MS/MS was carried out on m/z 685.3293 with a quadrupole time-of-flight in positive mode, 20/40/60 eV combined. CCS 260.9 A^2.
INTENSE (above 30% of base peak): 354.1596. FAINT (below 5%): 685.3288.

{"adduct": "[2M+Na]+", "formula": "C18H22FN3O2"}
